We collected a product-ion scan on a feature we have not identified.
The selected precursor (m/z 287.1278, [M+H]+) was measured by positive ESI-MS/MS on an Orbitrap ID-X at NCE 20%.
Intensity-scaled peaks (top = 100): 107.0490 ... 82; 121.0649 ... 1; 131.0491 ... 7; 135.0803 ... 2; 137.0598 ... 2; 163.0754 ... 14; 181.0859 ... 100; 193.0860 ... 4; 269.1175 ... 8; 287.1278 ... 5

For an [M+H]+ ion, the uncharged species has mass 287.1278 - 1.0073 = 286.1205 Da.
Only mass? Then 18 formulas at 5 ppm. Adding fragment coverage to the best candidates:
C17H18O4 +0.1 ppm, 100%
C15H20F2OS +0.8 ppm, 93%
C11H19N4O3P +3.7 ppm, 96%
C14H19FO5 -3.9 ppm, 93%
Going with C17H18O4 here - most fragments fit it, +0.1 ppm off, RDBE 9.
My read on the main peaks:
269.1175 C17H17O3+, loss of water (H2O)
193.0860 C11H13O3+, loss of C6H6O
181.0859 C10H13O3+, loss of C7H6O
163.0754 C10H11O2+, loss of C7H8O2
131.0491 C9H7O+, loss of C8H12O3
107.0490 C7H7O+, loss of C10H12O3; hydroxybenzyl
Proposed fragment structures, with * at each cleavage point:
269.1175 *c1ccc(CCC(=O)c2c(OC)cccc2OC)cc1
193.0860 *CCC(=O)c1c(OC)cccc1OC
181.0859 *CC(=O)c1c(OC)cccc1OC
131.0491 *C(=O)CCc1ccc(*)cc1
It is 1-(2,6-dimethoxyphenyl)-3-(4-hydroxyphenyl)propan-1-one, C17H18O4; SMILES string c1cc(CCC(=O)c2c(OC)cccc2OC)ccc1O.
